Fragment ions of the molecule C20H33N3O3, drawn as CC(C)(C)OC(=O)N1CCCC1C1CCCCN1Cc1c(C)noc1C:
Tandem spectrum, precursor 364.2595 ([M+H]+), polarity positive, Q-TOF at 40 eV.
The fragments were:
m/z 308.197 I 0.06 "C16H26N3O3+"
m/z 199.145 I 0.29 "C10H19N2O2+"
m/z 155.155 I 0.92 "C9H19N2+"
m/z 153.139 I 0.15 "C9H17N2+"
m/z 138.128 I 0.26 "C9H16N+"
m/z 110.061 I 1.00 "C6H8NO+"
m/z 68.050 I 0.26 "C4H6N+"
CCS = 189.2
